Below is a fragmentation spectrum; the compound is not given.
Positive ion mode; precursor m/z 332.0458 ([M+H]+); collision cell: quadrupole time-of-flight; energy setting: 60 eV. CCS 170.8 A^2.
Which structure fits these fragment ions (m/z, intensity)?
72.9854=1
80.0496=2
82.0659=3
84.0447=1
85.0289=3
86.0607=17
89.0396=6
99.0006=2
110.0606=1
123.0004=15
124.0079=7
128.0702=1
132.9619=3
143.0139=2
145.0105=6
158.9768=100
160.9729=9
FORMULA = C14H15Cl2NO4
GROUPS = carboxylic acid; amide; benzene ring; morpholine; aryl chloride
NAME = 2-{4-[2-(2,5-dichlorophenyl)acetyl]morpholin-2-yl}acetic acid
SMILES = O=C(O)CC1CN(C(=O)Cc2cc(Cl)ccc2Cl)CCO1
